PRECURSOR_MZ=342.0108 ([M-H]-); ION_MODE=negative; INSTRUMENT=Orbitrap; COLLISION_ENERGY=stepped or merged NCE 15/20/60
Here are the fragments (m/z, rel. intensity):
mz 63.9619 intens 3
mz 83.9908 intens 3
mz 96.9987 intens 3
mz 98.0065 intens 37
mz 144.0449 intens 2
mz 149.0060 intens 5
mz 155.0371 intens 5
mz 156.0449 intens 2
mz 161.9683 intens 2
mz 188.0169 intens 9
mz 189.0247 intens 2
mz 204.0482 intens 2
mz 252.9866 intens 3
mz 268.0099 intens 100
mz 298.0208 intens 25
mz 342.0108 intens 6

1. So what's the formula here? C13H13NO6S2
2. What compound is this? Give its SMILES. COc1cc(S(=O)(=O)Nc2ccsc2)cc(C(=O)O)c1OC
